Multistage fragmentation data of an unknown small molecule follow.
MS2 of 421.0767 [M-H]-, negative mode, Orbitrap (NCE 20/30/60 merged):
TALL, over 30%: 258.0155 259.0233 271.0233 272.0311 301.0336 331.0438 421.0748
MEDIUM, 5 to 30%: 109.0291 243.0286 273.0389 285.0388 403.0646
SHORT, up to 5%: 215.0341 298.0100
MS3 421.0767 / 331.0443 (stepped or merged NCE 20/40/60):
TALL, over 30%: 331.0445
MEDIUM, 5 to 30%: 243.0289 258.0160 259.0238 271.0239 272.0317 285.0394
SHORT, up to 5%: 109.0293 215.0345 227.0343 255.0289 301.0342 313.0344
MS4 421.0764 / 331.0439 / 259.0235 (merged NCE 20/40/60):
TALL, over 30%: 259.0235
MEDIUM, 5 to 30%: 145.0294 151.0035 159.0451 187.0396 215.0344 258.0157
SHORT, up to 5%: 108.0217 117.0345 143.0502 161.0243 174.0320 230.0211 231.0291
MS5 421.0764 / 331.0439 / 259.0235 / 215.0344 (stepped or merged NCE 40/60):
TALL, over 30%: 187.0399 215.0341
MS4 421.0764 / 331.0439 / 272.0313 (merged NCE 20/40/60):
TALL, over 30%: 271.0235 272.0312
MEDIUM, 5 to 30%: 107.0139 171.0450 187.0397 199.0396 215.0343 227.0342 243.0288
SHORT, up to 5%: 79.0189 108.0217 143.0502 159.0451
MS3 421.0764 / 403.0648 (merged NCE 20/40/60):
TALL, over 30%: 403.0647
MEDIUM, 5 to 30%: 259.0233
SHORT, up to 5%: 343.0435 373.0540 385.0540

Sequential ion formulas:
C19H17O11-, minus C3H6O3 gives C16H11O8-, minus C3H4O2 gives C13H7O6-, minus CO2 gives C12H7O4-
C19H17O11-, minus C3H6O3 gives C16H11O8-, minus C2H3O2 gives C14H8O6-
C19H17O11-, minus H2O gives C19H15O10-
Formula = C19H18O11
Class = Benzopyrans / 1-benzopyrans
Name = Mangiferin
Smiles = O=c1c2cc(O)c(O)cc2oc2cc(O)c(C3OC(CO)C(O)C(O)C3O)c(O)c12
Reported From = Mangifera indica, Salacia reticulata, Hypericum sampsonii, Hypericum perforatum and others
